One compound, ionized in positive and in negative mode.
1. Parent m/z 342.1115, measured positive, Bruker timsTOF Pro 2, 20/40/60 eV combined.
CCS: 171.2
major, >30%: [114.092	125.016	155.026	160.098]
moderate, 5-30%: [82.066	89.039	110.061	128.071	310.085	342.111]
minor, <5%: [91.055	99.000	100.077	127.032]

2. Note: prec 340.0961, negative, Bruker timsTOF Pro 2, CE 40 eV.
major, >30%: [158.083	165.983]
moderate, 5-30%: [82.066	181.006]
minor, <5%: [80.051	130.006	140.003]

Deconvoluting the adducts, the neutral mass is 341.1042 from 342.1115 as [M+H]+, 341.1034 from 340.0961 as [M-H]-.
Q: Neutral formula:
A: C16H20ClNO5
Q: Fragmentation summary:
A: from the [M+H]+ precursor, 160.098 C7H14NO3+, 155.026 C8H8ClO+, 128.071 C6H10NO2+, 125.016 C7H6Cl+, 114.092 C6H12NO+
Q: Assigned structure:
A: O=C(O)C1(COC)CCCN1C(=O)Cc1c(Cl)cccc1OC
Q: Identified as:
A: 1-[2-(2-chloro-6-methoxyphenyl)acetyl]-2-(methoxymethyl)pyrrolidine-2-carboxylic acid
